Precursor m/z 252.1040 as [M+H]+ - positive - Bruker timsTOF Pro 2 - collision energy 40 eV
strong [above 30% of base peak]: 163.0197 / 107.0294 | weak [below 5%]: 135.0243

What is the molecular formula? C13H14FNO3. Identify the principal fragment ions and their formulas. 163.0197 C9H4FO2+; 107.0294 C7H4F+. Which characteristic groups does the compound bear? amide; alcohol; benzene ring; furan; aryl fluoride. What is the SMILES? CC(CO)CNC(=O)c1cc2cccc(F)c2o1. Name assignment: 7-fluoro-N-(3-hydroxy-2-methylpropyl)-1-benzofuran-2-carboxamide.
